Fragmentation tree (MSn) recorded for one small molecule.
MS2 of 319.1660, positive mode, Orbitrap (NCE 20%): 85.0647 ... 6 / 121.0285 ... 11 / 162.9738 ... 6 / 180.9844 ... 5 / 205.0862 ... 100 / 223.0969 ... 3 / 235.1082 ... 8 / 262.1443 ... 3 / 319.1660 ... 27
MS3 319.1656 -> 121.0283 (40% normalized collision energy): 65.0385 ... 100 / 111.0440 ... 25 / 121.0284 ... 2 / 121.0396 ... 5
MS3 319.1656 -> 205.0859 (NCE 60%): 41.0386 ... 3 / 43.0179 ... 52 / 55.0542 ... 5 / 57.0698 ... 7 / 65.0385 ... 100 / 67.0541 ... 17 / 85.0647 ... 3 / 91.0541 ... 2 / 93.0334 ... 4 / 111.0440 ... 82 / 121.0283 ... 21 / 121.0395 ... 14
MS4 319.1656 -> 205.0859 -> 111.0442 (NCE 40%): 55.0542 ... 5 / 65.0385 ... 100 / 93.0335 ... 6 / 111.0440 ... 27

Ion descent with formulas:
C17H23N2O4+ -(C10H18N2O2)-> C7H5O2+
C17H23N2O4+ -(C5H10N2O)-> C12H13O3+
Adduct	[M+H]+
Formula	C17H22N2O4
Smiles	CN1CCN(C(=O)c2cccc(OCC3CCCO3)c2)CC1=O
